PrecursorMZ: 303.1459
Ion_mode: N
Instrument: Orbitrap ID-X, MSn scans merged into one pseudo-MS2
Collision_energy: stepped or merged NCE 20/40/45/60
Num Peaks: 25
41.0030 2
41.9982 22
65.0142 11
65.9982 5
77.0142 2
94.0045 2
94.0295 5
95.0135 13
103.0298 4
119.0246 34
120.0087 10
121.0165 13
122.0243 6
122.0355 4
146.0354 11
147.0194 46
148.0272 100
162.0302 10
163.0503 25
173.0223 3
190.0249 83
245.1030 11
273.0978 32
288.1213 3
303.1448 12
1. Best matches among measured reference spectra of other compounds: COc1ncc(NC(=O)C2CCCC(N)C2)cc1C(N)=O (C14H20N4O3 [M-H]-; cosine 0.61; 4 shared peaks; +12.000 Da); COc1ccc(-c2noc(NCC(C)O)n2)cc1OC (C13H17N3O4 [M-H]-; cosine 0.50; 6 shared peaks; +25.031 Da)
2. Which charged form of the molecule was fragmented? [M-H]-
3. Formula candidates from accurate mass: C12H24ClF3N2O (+0.8 ppm), C15H20N4O3 (-1.2 ppm), C11H24F3N2O2P (+1.4 ppm); 13 CHNOPSFCl formulas within 5 ppm
4. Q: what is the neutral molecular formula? C15H20N4O3
5. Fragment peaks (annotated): 288.1213 C14H16N4O3-, 273.0978 C13H13N4O3-, 245.1030 C12H13N4O2-, 119.0246 C6H3N2O-, 41.9982 CNO-
6. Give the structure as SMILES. COc1ccc(OC)c(Nc2nc(=O)c(C(C)(C)C)n[nH]2)c1
